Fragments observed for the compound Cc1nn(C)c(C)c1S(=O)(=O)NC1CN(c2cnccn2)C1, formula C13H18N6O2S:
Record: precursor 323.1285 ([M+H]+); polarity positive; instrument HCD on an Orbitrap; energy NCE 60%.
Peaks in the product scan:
56.049 → 100 <C3H6N+>, 95.049 → 19, 97.039 → 17, 105.033 → 56, 105.069 → 42, 108.055 → 55 <C5H6N3+>, 120.055 → 27 <C6H6N3+>, 173.037 → 44 <C6H9N2O2S+>
